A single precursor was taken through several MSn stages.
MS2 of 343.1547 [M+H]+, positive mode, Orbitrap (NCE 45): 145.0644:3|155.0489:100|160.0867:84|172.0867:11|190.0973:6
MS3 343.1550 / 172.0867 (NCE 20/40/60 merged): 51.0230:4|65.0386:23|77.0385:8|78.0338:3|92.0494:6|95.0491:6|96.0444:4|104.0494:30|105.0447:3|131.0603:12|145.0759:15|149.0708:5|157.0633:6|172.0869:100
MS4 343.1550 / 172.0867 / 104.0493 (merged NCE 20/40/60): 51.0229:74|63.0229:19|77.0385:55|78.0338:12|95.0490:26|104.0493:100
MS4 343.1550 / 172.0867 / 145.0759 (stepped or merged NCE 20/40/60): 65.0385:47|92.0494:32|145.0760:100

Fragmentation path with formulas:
C21H19N4O+, minus C11H9NO gives C10H10N3+, minus CHN gives C9H9N2+
FORMULA: C21H18N4O
SMILES: Cc1cc2ncc3c(n2n1)CCN(C(=O)c1cccc2ccccc12)C3
